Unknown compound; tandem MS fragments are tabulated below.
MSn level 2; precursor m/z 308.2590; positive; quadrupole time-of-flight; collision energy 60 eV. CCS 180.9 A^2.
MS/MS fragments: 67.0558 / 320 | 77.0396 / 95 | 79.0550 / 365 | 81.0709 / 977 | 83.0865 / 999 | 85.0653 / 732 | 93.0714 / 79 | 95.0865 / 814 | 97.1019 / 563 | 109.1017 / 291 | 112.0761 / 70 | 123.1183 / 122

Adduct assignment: [M+H]+. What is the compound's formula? C19H33NO2. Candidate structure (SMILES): C1CC(C(=O)NCC2(C3CCCCC3)CCCCC2)CCO1.
